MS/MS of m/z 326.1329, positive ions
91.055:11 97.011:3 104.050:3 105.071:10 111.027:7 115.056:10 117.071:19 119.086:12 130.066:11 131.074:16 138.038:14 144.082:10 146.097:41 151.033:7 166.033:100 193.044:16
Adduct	[M+H]+
Candidate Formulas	C18H19N3OS (+2.3 ppm), C15H17F2N3O3 (+5.6 ppm), C15H23N3OS2 (-8.1 ppm), C10H17F6N3O2 (+9.6 ppm); 46 CHNOPSFCl formulas within 10 ppm
Formula	C18H19N3OS
Fragments	193.044 C9H9N2OS+; 146.097 C10H12N+; 131.074 C9H9N+; 119.086 C9H11+; 117.071 C9H9+
Rdbe	11
Smiles	Cc1c(C)sc2nc(CN3CCc4ccccc4C3)[nH]c(=O)c12
Instrument	Bruker timsTOF Pro 2
Collision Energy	60 eV
Ccs	179.2
